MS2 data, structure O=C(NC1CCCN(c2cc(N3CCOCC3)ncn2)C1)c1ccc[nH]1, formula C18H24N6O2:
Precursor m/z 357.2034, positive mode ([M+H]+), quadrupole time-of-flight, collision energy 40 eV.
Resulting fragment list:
<m_z>247.156 264.183 290.162 193.109 219.125 94.029 357.204</m_z>
<h>1.00 0.39 0.13 0.08 0.08 0.03 0.03</h>
